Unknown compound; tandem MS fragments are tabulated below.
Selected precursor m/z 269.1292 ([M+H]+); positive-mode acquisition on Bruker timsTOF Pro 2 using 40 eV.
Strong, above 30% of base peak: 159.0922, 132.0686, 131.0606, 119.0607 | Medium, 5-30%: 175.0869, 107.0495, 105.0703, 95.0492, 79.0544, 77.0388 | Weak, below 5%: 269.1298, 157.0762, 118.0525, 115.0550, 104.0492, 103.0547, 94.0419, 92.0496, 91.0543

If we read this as [M+H]+, the neutral should be 269.1292 - 1.0073 = 268.1219 Da.
Taking C16H16N2O2 from the 19 candidates at 10 ppm (+2.8 ppm error, RDBE 10).
Reading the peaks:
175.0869 C10H11N2O+, loss of C6H6O
159.0922 C10H11N2+, loss of C6H6O2
132.0686 C8H8N2+, loss of C8H9O2
131.0606 C8H7N2+, loss of C8H10O2
119.0607 C7H7N2+, loss of C9H10O2
107.0495 C7H7O+, loss of C9H10N2O
105.0703 C8H9+, loss of C8H8N2O2
79.0544 C6H7+, loss of C10H10N2O2
77.0388 C6H5+, loss of C10H12N2O2; phenyl
Formula C16H16N2O2 - structure OC(COc1ccccc1)Cn1cnc2ccccc21.
